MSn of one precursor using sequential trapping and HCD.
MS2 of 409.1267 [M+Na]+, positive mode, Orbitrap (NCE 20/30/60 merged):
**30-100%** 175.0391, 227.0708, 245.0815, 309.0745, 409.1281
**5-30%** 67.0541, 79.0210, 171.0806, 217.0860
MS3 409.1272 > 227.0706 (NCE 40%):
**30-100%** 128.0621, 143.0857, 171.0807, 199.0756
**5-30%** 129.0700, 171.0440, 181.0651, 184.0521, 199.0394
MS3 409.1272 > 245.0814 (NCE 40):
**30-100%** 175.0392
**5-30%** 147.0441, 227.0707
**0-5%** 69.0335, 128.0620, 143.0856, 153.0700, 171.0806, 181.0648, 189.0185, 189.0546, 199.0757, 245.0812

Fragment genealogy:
C21H22NaO7+ -(C7H11NaO4)-> C14H11O3+
C21H22NaO7+ -(C7H9NaO3)-> C14H13O4+
Which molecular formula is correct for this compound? C21H22O7
What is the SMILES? CC=C(C)C(=O)OC1c2c(ccc3ccc(=O)oc23)OC(C)(C)C1OC(C)=O
Any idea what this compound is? Pteryxin
What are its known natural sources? Peucedanum japonicum, Seseli gummiferum and 3 more
